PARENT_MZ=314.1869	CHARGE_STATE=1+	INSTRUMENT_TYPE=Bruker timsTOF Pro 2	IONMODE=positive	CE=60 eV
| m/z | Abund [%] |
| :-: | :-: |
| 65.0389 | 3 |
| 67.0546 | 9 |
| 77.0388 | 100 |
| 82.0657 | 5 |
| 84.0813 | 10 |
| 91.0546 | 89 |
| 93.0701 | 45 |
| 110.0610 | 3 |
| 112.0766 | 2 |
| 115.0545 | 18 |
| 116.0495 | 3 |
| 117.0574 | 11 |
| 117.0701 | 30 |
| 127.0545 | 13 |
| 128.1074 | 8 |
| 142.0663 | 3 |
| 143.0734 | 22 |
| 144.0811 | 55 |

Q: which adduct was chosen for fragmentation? [M+H]+. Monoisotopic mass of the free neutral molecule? 313.1790. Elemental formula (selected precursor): C18H24N3O2+. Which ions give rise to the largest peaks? 144.0811 C10H10N+, 143.0734 C10H9N+, 127.0545 C10H7+, 117.0574 C8H7N+, 115.0545 C9H7+, 93.0701 C7H9+, 91.0546 C7H7+, 77.0388 C6H5+. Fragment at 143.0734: C10H9N+. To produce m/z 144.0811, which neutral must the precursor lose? C8H14N2O2. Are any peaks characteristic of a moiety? 91.0546 = benzyl/tropylium, 84.0813 = tetrahydropyridinium (piperidine type), 77.0388 = phenyl. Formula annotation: C18H23N3O2. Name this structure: 3-hydroxy-N-[2-(1H-indol-5-yl)ethyl]-8-azabicyclo[3.2.1]octane-8-carboxamide. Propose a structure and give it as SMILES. N1(C(=O)NCCc2ccc3[nH]ccc3c2)C2CCC1CC(O)C2.
